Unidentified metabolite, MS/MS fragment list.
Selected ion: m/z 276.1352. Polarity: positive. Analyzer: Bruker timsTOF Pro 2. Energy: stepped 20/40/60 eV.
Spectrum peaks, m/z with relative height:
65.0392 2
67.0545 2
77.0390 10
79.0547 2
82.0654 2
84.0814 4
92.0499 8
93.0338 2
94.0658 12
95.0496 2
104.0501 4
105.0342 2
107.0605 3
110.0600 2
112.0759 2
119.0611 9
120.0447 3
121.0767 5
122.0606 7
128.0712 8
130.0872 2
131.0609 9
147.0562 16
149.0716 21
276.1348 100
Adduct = [M+H]+
Neutral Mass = 275.1270
Precursor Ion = C14H18N3O3+
Fragments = 149.0716 C8H9N2O+; 147.0562 C8H7N2O+; 94.0658 C6H8N+
Diagnostic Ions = 84.0814 = tetrahydropyridinium (piperidine type)
Formula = C14H17N3O3
Rdbe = 8
Groups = carboxylic acid, amide, piperidine, pyrimidine
Smiles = O=C(O)C1CCCN(C(=O)c2cncnc2C2CC2)C1
Name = 1-(4-cyclopropylpyrimidine-5-carbonyl)piperidine-3-carboxylic acid
